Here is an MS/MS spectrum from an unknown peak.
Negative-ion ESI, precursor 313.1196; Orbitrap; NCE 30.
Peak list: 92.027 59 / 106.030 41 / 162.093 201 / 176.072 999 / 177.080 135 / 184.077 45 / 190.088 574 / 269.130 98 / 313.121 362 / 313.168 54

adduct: [M-H]-
precursor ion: C17H17N2O4-
fragments: 269.130 C16H17N2O2-, 190.088 C11H12NO2-, 184.077 C12H10NO-, 177.080 C10H11NO2-, 176.072 C10H10NO2-, 162.093 C10H12NO-, 106.030 C6H4NO-, 92.027 C6H4O-
neutral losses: CO2 (carbon dioxide) to 269.130
formula: C17H18N2O4
groups: carboxylic acid, amide, benzene ring, pyridine
smiles: O(Cc1cccnc1)c1cccc(C(=O)NC(C)(C)C(=O)O)c1
name: 2-methyl-2-({3-[(pyridin-3-yl)methoxy]phenyl}formamido)propanoic acid
